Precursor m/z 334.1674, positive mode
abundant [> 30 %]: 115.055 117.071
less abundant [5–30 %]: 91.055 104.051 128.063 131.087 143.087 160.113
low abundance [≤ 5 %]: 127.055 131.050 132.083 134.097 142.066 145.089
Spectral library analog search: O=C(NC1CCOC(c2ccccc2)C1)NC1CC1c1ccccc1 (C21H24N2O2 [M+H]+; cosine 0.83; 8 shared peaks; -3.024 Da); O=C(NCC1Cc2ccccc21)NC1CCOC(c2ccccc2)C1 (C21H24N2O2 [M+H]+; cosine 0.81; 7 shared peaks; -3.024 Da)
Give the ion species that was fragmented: [M+H]+
Candidate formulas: C12H25F2NO7 (+0.6 ppm), C19H19N5O (+3.5 ppm), C17H29Cl2NO (-7.5 ppm); 33 CHNOPSFCl formulas within 10 ppm
Which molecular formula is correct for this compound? C19H19N5O
Q: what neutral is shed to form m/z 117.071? C10H11N5O
What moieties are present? amide; benzene ring
Canonical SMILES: C1c2ccccc2C1CNC(=O)C(C)n1nnc(-c2ccccc2)n1
Which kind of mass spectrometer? Bruker timsTOF Pro 2
Which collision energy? 40 eV
CCS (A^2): 182.2
